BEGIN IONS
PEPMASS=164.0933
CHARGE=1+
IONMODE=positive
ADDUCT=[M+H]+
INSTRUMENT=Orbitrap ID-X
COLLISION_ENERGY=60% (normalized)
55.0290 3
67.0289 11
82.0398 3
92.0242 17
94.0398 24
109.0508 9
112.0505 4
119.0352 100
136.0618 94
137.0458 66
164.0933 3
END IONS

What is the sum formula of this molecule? C7H9N5
Any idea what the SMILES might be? c12ncnc(N)c1ncn2CC
Known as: 9-Ethyladenine
